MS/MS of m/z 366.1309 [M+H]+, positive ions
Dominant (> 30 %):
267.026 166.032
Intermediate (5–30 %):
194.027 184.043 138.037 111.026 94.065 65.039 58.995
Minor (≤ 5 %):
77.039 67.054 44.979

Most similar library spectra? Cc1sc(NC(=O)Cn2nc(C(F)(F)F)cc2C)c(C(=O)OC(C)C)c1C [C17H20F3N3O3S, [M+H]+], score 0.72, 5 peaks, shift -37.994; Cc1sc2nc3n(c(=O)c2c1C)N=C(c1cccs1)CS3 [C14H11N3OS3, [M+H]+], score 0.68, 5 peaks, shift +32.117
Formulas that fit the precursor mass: C17H23N3O2S2 (+1.2 ppm), C15H24ClNO7 (-1.4 ppm), C12H18F3N7OS (-2.6 ppm), C16H19N3O7 (+3.6 ppm); 49 CHNOPSFCl formulas within 5 ppm
What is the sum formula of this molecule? C17H23N3O2S2
Assign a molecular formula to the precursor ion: C17H24N3O2S2+
Assign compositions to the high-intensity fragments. 267.026 C11H11N2O2S2+; 138.037 C7H8NS+; 94.065 C6H8N+; 65.039 C5H5+; 58.995 C2H3S+
Identified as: 2-{[2-(azepan-1-yl)-2-oxoethyl]sulfanyl}-3,5,6-trimethyl-3H,4H-thieno[2,3-d]pyrimidin-4-one
Which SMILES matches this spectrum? Cc1sc2nc(SCC(=O)N3CCCCCC3)n(C)c(=O)c2c1C
MS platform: Orbitrap ID-X, MSn scans merged into one pseudo-MS2
Which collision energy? NCE 15/20/30/40/60 merged
